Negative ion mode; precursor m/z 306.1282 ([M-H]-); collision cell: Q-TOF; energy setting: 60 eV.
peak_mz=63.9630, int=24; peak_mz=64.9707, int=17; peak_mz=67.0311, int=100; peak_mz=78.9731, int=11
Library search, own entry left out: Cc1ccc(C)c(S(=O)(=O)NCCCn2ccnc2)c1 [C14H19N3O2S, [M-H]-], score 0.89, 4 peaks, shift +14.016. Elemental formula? C15H21N3O2S. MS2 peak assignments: 67.0311 C3H3N2-; 64.9707 HO2S-; 63.9630 O2S-. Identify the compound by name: N-[3-(1H-imidazol-1-yl)propyl]-2,4,6-trimethylbenzene-1-sulfonamide. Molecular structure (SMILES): Cc1cc(C)c(S(=O)(=O)NCCCn2ccnc2)c(C)c1.
